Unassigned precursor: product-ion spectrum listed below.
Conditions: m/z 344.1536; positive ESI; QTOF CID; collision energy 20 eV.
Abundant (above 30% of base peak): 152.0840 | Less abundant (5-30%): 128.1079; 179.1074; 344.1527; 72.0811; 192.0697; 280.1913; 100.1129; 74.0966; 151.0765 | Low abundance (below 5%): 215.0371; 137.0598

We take [M+H]+, so the intact neutral weighs 344.1536 - 1.0073 = 343.1463 Da.
Accurate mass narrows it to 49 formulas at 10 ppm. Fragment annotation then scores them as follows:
C16H25NO5S +2.9 ppm, 100%
C14H22FN5O2S -4.4 ppm, 99%
C9H22FN7O4S +7.3 ppm, 99%
C16H25NO5S accounts for the largest share of fragment intensity and is selected (+2.9 ppm, RDBE 5).
Key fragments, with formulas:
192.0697 C7H14NO3S+, loss of C9H12O2
152.0840 C9H12O2+, loss of C7H14NO3S
128.1079 C7H14NO+, loss of C9H12O4S
100.1129 C6H14N+, loss of C10H12O5S
72.0811 C4H10N+, loss of C12H16O5S
Fragment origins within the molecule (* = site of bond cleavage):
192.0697 *S(=O)(=O)C(C)C(=O)N(CC)CC
152.0840 *c1cc(OC)c(OC)cc1C
128.1079 *C(C)C(=O)N(CC)CC
72.0811 *N(CC)CC
Solution: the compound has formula C16H25NO5S and SMILES c1(C)cc(OC)c(OC)cc1S(=O)(=O)C(C)C(=O)N(CC)CC.
